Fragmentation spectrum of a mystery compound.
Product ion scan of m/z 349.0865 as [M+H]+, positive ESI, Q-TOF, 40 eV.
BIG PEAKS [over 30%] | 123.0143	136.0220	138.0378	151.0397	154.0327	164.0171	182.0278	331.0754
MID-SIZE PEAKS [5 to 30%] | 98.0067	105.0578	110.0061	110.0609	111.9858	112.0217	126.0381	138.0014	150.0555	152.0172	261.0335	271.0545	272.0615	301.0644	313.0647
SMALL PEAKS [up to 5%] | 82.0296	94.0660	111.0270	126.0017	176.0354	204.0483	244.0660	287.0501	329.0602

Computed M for [M+H]+: 349.0865 - 1.0073 = 348.0792
112 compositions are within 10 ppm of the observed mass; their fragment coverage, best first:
C16H16N2O5S +3.5 ppm, 100%
C13H17FN2O6S +0.3 ppm, 98%
C14H13FN6O2S -3.6 ppm, 92%
C17H12N6OS -0.3 ppm, 83%
C9H13F5N6OS +0.2 ppm, 81%
C16H16N2O5S (+3.5 ppm, RDBE 10) gives the best fit to the product ions.
Taking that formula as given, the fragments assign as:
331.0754 C16H15N2O4S+, loss of water (H2O)
182.0278 C8H8NO2S+, loss of C8H9NO3
154.0327 C7H8NOS+, loss of C9H9NO4
151.0397 C8H7O3+, loss of C8H10N2O2S
138.0378 C7H8NS+, loss of C9H9NO5
136.0220 C7H6NS+, loss of C9H11NO5
123.0143 C6H5NS+, loss of C10H12NO5
Annotation: COc1cc(NC(=O)c2cnc(C3CCCO3)s2)ccc1C(=O)O, C16H16N2O5S
Without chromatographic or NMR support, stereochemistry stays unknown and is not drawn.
